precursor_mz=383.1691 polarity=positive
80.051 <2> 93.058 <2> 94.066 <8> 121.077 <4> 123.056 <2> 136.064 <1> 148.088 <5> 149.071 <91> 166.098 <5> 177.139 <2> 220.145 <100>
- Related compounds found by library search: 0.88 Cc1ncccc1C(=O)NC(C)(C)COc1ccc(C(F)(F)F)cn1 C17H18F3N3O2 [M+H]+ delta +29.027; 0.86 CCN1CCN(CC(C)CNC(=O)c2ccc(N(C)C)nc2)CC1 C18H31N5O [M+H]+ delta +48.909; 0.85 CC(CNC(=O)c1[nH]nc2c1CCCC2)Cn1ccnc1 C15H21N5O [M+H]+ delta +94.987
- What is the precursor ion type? [M+H]+
- Neutral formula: C18H21F3N4O2
- What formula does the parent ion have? C18H22F3N4O2+
- Which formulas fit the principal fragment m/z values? 149.071 C8H9N2O+
- Suggested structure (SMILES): n1cc(C(F)(F)F)ccc1OCC(C)(C)NC(=O)c1ccc(N(C)C)nc1
- Which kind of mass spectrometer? Bruker timsTOF Pro 2
- Energy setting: 20/40/60 eV combined
- Collision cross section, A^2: 186.6
